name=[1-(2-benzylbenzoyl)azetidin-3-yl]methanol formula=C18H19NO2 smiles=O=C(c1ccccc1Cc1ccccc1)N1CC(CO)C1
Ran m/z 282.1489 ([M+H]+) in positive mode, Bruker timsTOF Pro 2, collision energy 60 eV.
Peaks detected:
91.0543:100[C7H7+] 151.0550:30 152.0624:50 165.0705:83[C13H9+] 176.0627:49[C14H8+] 177.0700:47[C14H9+] 178.0782:43[C14H10+] 194.0729:33[C14H10O+]
Collision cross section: 163.1
